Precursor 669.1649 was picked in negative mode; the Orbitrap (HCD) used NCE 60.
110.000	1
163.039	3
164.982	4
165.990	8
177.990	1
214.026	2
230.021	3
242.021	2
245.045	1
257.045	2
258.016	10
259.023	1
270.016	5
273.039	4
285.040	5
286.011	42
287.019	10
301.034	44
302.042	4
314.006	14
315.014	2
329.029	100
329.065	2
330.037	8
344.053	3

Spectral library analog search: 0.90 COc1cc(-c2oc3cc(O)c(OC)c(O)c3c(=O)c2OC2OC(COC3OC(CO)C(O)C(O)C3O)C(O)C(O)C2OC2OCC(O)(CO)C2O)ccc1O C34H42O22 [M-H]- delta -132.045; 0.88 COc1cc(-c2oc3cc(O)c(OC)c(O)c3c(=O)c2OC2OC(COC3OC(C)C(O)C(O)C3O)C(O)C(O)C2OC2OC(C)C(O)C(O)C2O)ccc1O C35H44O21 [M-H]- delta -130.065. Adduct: [M-H]-. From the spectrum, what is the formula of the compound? C29H34O18. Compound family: Phenylpropanoids and polyketides / Flavonoids. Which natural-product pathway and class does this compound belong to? Shikimates and Phenylpropanoids / Flavonoids / Flavonols. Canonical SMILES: COc1cc(-c2oc3c(OC)c(O)cc(O)c3c(=O)c2OC2OC(CO)C(O)C(O)C2OC2OC(CO)C(O)C(O)C2O)ccc1O. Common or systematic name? Limocitrin 3-O-sophoroside. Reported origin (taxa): Paeonia tenuifolia.
